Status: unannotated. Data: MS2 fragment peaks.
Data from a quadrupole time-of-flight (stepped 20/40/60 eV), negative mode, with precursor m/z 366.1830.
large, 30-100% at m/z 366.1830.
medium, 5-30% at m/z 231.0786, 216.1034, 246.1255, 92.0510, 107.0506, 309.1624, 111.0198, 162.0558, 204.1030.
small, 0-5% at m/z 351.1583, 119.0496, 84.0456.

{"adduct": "[M-H]-", "formula": "C21H25N3O3", "groups": "lactam; phenol; urea; benzene ring", "name": "1-[2-(3-hydroxyphenyl)ethyl]-3-methyl-3-(2-oxo-1-phenylpiperidin-3-yl)urea", "smiles": "CN(C(=O)NCCc1cccc(O)c1)C1CCCN(c2ccccc2)C1=O"}
